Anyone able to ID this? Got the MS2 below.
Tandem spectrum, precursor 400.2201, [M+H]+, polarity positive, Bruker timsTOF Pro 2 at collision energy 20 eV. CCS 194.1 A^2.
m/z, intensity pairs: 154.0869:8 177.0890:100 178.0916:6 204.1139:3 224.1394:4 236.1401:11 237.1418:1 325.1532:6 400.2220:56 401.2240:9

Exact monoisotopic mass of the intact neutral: 399.2131. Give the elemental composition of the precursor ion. C18H26N9O2+. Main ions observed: 325.1532 C15H17N8O+; 236.1401 C12H18N3O2+; 224.1394 C11H18N3O2+; 177.0890 C7H9N6+; 154.0869 C8H12NO2+. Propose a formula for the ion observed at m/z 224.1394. C11H18N3O2+. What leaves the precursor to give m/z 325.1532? C3H9NO. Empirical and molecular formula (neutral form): C18H25N9O2. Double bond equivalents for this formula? 11. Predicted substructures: lactam; methoxy; aniline nitrogen; pyrazole; pyrimidine. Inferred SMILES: COCCN1C(=O)CC(CNc2nc(N)c3cnn(C)c3n2)C1c1cnn(C)c1.
